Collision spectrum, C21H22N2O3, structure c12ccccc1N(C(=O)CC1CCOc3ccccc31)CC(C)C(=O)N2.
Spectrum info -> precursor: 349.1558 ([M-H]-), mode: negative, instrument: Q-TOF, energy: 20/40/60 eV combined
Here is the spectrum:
- abundant: 117.0462 [C7H5N2-] 175.0879 [C10H11N2O-] 349.1550 [C21H21N2O3-]
- less abundant: 119.0599 [C7H7N2-] 133.0410 [C7H5N2O-]
- low abundance: 118.0444 [C8H6O-] 147.0805 [C10H11O-] 187.0981 217.0780 [C15H9N2-]
Ion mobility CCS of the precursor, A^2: 182.4
